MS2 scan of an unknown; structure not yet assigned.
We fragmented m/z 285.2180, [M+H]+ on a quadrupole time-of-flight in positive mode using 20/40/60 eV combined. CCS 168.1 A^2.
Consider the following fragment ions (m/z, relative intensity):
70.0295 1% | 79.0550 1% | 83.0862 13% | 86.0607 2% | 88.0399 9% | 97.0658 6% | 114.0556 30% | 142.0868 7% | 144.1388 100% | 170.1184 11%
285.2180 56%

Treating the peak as [M+H]+ leaves a neutral of 285.2180 - 1.0073 = 284.2107 Da.
Searched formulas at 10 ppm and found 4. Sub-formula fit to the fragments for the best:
C15H28N2O3 +2.6 ppm, 97%
C13H25FN6 -6.2 ppm, 8%
C15H28F4 -7.0 ppm, 0%
C8H25FN8O2 +8.0 ppm, 56%
The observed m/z 170.1184 matches C9H16NO2+, which is contained in C15H28N2O3 and absent from C8H25FN8O2.
Top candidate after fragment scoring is C15H28N2O3 at +2.6 ppm with RDBE 3.
Main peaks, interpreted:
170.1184 C9H16NO2+, loss of C6H13NO
144.1388 C8H18NO+, loss of C7H11NO2
142.0868 C7H12NO2+, loss of C8H17NO
114.0556 C5H8NO2+, loss of C10H21NO
97.0658 C6H9O+, loss of C9H20N2O2
88.0399 C3H6NO2+, loss of C12H23NO
83.0862 C6H11+, loss of C9H18N2O3
Formula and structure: C15H28N2O3; CC(C)CC1COCCN1C(=O)NCCC1CCCO1
Stereo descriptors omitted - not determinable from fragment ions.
